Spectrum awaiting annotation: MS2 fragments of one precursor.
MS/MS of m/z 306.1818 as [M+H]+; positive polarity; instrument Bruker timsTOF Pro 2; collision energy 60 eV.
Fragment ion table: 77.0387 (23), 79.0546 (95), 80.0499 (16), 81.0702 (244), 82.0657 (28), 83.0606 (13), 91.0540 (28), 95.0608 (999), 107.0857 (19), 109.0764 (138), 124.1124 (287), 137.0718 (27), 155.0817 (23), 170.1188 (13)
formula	C16H23N3O3
groups	carboxylic acid; amide; pyrrolidine; pyrazole
smiles	Cn1nccc1CCC(=O)N1C(C(=O)O)CC2CCCCC21
